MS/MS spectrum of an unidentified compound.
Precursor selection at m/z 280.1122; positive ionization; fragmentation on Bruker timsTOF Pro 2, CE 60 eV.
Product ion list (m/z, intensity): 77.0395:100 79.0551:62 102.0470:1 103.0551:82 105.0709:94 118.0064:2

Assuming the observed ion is [M+H]+, M is 280.1122 - 1.0073 = 279.1049 Da.
Mass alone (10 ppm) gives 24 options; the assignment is C13H17N3O2S, error +2.8 ppm, RDBE 7.
Sub-formulas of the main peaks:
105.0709 C8H9+, loss of C5H9N3O2S
103.0551 C8H7+, loss of C5H11N3O2S
79.0551 C6H7+, loss of C7H11N3O2S
77.0395 C6H5+, loss of C7H13N3O2S; phenyl
Fragments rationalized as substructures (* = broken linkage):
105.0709 *CCc1ccccc1
103.0551 *CCc1ccccc1
79.0551 *c1ccccc1
77.0395 *c1ccccc1
Confirmed: O=c1[nH]nc(SCCCO)n1CCc1ccccc1 (C13H17N3O2S).
